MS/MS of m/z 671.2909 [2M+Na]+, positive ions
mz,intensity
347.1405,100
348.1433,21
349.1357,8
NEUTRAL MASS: 324.1508
FORMULA: C16H24N2O3S
INSTRUMENT: Bruker timsTOF Pro 2
COLLISION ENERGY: 20 eV
CCS: 269.1
